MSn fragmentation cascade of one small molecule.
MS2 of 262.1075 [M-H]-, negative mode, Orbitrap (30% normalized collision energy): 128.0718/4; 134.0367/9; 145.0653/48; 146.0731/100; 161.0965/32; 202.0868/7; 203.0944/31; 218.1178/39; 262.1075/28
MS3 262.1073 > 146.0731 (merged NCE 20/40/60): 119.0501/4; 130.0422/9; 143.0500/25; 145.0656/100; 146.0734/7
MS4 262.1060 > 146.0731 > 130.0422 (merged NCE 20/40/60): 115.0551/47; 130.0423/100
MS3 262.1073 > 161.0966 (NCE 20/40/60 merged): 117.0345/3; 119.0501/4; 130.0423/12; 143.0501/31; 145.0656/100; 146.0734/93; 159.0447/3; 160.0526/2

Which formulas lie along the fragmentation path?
C14H16NO4- -(C4H6NO3)-> C10H10O- -(CH4)-> C9H6O-
C14H16NO4- -(C3H3NO3)-> C11H13O-
FORMULA: C14H17NO4
SMILES: COc1ccc(C2C(C(=O)O)CCC(=O)N2C)cc1
NAME: 2-(4-methoxyphenyl)-1-methyl-6-oxopiperidine-3-carboxylic acid
